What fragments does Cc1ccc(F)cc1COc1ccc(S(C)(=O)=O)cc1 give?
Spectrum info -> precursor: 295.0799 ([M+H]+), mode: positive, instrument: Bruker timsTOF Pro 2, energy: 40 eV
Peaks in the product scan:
| m/z | rel. int. | ion |
|---|---|---|
| 77.039 | 8 | C6H5+ |
| 78.985 | 3 | CH3O2S+ |
| 94.042 | 34 | C6H6O+ |
| 97.045 | 3 | C6H6F+ |
| 103.055 | 14 | C8H7+ |
| 123.061 | 100 | C8H8F+ |
| 173.027 | 7 | C7H9O3S+ |
